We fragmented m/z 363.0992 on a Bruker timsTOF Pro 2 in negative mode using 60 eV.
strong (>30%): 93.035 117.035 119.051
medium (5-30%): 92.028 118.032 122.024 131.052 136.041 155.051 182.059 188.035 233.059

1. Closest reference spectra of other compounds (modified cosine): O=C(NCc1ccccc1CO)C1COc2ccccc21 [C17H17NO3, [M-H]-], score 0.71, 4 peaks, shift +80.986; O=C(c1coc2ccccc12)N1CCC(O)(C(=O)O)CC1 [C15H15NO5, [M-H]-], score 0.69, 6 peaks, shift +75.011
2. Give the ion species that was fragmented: [M-H]-
3. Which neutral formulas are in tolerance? C20H16N2O5 (+1.5 ppm), C17H17FN2O6 (-1.6 ppm), C21H12N6O (-2.1 ppm), C20H19ClF2O2 (+6.4 ppm); 132 CHNOPSFCl formulas within 10 ppm
4. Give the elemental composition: C20H16N2O5
5. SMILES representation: O=C(c1cc(=O)c2ccccc2o1)N(Cc1ccc([N+](=O)[O-])cc1)C1CC1
